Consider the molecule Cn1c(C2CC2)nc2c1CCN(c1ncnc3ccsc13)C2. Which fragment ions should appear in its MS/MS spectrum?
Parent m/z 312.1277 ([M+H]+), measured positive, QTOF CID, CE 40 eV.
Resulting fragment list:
strong (>30%): 149.1079 [C9H13N2+] 164.0286 [C7H6N3S+]
medium (5-30%): 135.0018 [C6H3N2S+]
weak (<5%): 134.0845 [C8H10N2+] 161.1079 [C10H13N2+]
